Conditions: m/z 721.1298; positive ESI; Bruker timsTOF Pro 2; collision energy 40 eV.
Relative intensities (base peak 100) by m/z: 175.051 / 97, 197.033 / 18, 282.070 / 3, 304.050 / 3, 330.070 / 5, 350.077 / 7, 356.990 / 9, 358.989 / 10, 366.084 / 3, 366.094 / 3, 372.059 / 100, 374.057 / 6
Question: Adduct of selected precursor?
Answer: [2M+Na]+
Question: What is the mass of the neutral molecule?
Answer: 349.0697
Question: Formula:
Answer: C16H13F2N3O2S
Question: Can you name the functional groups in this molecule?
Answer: amide, nitrile, thioether, benzene ring, pyridine
Question: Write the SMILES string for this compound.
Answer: Cc1ccn(CC(=O)Nc2ccccc2SC(F)F)c(=O)c1C#N
